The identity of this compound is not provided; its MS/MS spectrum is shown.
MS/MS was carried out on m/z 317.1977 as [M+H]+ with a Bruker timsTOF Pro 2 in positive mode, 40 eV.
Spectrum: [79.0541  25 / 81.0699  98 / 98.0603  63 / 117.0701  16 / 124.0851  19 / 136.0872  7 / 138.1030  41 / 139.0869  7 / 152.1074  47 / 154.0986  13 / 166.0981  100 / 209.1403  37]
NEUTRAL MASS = 316.1899
PRECURSOR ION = C17H25N4O2+
FRAGMENTS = 166.0981 C8H12N3O+, 98.0603 C5H8NO+, 81.0699 C6H9+
FORMULA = C17H24N4O2
RDBE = 8
GROUPS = amide; aniline nitrogen; morpholine; pyrimidine
SMILES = CN(C)c1nccc(C2CN(C(=O)C3CC=CCC3)CCO2)n1
